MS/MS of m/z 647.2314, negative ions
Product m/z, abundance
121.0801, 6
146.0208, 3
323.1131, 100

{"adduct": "[2M-H]-", "formula": "C15H15F3N4O", "smiles": "O=C(c1cccnc1C(F)(F)F)N1CCC(c2ncc[nH]2)CC1", "name": "3-[4-(1H-imidazol-2-yl)piperidine-1-carbonyl]-2-(trifluoromethyl)pyridine", "instrument": "Bruker timsTOF Pro 2", "collision_energy": "20/40/60 eV combined", "ccs": "233.9"}
